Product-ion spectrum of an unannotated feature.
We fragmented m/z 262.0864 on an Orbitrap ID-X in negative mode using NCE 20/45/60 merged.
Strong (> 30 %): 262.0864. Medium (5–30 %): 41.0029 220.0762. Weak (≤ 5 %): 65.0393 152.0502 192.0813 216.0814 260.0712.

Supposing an [M-H]- ion, M works out to 262.0864 + 1.0073 = 263.0937 Da.
Candidates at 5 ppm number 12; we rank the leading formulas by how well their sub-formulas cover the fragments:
C7H11F2N7O2 -2.1 ppm, 100%
C17H13NO2 -3.6 ppm, 100%
C8H15FN5O2P -4.0 ppm, 100%
C10H10FN7O +2.2 ppm, 84%
C9H15ClFN5O -4.7 ppm, 84%
Coverage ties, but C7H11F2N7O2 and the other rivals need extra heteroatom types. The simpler C17H13NO2 is right (-3.6 ppm; RDBE 12).
Main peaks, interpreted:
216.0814 C16H10N-, loss of CH2O2
152.0502 C11H6N-, loss of C6H6O2
65.0393 C5H5-, loss of C12H7NO2
These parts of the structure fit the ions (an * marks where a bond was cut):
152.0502 *C=Cc1ccnc2ccccc12
On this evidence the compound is RV01 (C17H13NO2), SMILES Oc1cc(O)cc(C=Cc2ccnc3ccccc23)c1.
